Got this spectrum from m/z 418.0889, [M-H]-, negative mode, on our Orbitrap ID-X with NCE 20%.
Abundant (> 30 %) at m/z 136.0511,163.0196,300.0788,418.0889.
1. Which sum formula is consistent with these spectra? C19H18FN3O5S
2. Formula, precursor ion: C19H17FN3O5S-
3. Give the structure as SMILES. Cc1nn(C2CCS(=O)(=O)C2)c(C)c1NC(=O)c1cc(=O)c2ccc(F)cc2o1
